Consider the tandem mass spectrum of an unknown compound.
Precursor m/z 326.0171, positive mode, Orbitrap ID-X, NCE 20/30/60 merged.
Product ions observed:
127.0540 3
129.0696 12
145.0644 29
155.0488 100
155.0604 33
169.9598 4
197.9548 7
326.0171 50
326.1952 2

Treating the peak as [M+H]+ leaves a neutral of 326.0171 - 1.0073 = 325.0098 Da.
Elemental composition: C17H12BrNO, -1.2 ppm, RDBE 12.
How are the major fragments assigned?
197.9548 C7H5BrNO+, loss of C10H8
169.9598 C6H5BrN+, loss of C11H8O
155.0488 C11H7O+, loss of C6H6BrN
129.0696 C10H9+, loss of C7H4BrNO
Substructures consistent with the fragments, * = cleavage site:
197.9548 *C(=O)Nc1ccccc1Br
169.9598 *Nc1ccccc1Br
155.0488 *C(=O)c1cccc2ccccc12
129.0696 *c1cccc2ccccc12
Assigned: N-(2-bromophenyl)naphthalene-1-carboxamide / C17H12BrNO / O=C(Nc1ccccc1Br)c1cccc2ccccc12
